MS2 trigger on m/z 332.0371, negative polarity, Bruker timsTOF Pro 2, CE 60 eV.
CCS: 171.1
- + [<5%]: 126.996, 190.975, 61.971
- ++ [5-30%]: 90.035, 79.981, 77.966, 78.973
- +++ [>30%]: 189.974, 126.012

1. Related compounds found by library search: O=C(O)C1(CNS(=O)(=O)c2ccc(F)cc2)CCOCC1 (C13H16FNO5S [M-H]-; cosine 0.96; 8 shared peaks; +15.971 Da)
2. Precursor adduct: [M-H]-
3. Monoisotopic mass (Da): 333.0438
4. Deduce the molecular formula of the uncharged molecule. C13H16ClNO5S
5. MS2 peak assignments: 189.974 C6H5ClNO2S-, 90.035 C6H4N-, 79.981 H2NO2S-
6. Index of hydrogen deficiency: 6
7. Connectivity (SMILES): O=S(=O)(NCC1(C(=O)O)CCOCC1)c1cccc(Cl)c1
